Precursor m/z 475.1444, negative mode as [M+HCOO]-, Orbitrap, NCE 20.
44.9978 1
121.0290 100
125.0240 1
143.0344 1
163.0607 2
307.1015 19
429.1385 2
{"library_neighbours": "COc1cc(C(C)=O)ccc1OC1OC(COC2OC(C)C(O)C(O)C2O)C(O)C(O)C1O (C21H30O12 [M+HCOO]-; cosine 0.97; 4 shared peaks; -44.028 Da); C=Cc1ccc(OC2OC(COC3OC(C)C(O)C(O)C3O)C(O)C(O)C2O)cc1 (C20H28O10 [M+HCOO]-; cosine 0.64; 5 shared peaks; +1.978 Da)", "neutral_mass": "430.1475", "formula": "C19H26O11", "fragments": "307.1015 C12H19O9-, 121.0290 C7H5O2-", "class": "Organic oxygen compounds > Organooxygen compounds > Carbohydrates and carbohydrate conjugates", "smiles": "O=C(OCC1OC(OC2COC(CO)C(O)C2O)C(O)C(O)C1O)c1ccccc1"}
